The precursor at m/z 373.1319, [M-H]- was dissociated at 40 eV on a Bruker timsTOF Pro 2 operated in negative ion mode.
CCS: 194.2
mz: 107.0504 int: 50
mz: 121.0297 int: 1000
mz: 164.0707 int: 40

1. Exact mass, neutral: 374.1397
2. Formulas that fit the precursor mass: C20H23ClN2O3 (-1.5 ppm), C13H28ClN2O6P (+4.9 ppm), C18H24F2O4S (+7.6 ppm), C15H29ClFO5P (-8.9 ppm); 106 CHNOPSFCl formulas within 10 ppm
3. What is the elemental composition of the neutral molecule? C20H23ClN2O3
4. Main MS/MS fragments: 164.0707 C9H10NO2-, 121.0297 C7H5O2-, 107.0504 C7H7O-
5. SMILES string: CC(C)(CNC(=O)N1CCOc2cc(O)ccc2C1)c1cccc(Cl)c1
